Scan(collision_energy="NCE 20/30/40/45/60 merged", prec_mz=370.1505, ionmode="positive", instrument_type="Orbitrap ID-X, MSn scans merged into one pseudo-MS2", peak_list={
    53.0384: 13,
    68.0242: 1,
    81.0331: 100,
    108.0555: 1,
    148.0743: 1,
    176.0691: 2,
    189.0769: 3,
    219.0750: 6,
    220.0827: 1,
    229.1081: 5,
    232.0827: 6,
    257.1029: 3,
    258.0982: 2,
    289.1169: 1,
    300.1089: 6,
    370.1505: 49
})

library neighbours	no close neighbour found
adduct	[M+H]+
candidate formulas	C18H27NO3S2 (0.0 ppm), C16H21F2N5OS (-0.7 ppm), C18H19N5O4 (-1.3 ppm), C13H19F4N5O3 (+2.2 ppm), C13H28ClN5OS2 (+2.3 ppm); 38 CHNOPSFCl formulas within 5 ppm
formula	C18H19N5O4
fragments	300.1089 C14H14N5O3+; 81.0331 C5H5O+; 53.0384 C4H5+
smiles	CC(=O)C(C)n1c(=O)c2c(nc3n(Cc4ccco4)c(C)cn23)n(C)c1=O
